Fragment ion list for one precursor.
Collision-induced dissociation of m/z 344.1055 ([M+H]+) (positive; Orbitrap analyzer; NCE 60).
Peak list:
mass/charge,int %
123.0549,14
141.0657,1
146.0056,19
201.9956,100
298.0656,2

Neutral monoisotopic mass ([M+H]+): 344.1055 - 1.0073 = 343.0982 Da
Mass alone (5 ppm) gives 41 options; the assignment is C17H17N3O3S, error -2.4 ppm, RDBE 11.
MS2 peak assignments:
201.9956 C10H4NO2S+, loss of C7H14N2O
146.0056 C8H4NS+, loss of C9H14N2O3
123.0549 C6H7N2O+, loss of C11H11NO2S
Output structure CCOC(=O)c1c(NC(=O)c2c(C)cnn2C)sc2ccccc12, formula C17H17N3O3S.
